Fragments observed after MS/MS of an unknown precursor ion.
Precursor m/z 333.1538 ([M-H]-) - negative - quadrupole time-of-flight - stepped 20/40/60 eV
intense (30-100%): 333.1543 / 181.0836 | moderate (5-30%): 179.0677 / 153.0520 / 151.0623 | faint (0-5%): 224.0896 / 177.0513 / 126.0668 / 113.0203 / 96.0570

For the [M-H]- case the neutral comes to 333.1538 + 1.0073 = 334.1611 Da.
Formula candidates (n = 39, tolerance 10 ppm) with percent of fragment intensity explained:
C12H18N10O2 -1.0 ppm, 98%
C17H20F2N4O +1.7 ppm, 100%
C11H22N6O6 +3.0 ppm, 100%
The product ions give C17H20F2N4O and C11H22N6O6 the same support; formula: C17H20F2N4O (+1.7 ppm, RDBE 9).
Subformula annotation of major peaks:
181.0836 C11H11F2-, loss of C6H8N4O
179.0677 C11H9F2-, loss of C6H10N4O
153.0520 C9H7F2-, loss of C8H12N4O
151.0623 C6H7N4O-, loss of C11H12F2
Explained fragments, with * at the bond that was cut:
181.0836 *C1(c2cc(F)cc(F)c2)CCCC1
179.0677 *C1(c2cc(F)cc(F)c2)CCCC1
151.0623 *C(=O)NCc1n[nH]c(CC)n1
With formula C17H20F2N4O, the structure that explains the spectrum is CCc1nc(CNC(=O)C2(c3cc(F)cc(F)c3)CCCC2)n[nH]1.
